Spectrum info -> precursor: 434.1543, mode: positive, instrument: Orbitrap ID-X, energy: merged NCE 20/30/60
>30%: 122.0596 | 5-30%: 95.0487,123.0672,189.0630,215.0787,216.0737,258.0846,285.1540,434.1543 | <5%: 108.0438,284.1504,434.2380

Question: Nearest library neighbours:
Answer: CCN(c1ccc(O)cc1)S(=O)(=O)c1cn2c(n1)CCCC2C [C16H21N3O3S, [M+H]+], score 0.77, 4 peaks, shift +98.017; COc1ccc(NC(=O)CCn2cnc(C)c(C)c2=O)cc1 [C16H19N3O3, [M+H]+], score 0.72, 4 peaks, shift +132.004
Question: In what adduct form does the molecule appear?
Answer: [M+H]+
Question: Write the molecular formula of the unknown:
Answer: C19H18F3N7O2
Question: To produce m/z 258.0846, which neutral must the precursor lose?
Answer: C8H8N4O
Question: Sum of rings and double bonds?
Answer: 13
Question: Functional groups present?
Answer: amide, methoxy, benzene ring, pyridine, piperazine, trifluoromethyl
Question: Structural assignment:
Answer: COc1ccc(-n2nnc(C(=O)N3CCN(c4ccc(C(F)(F)F)cn4)CC3)n2)cc1
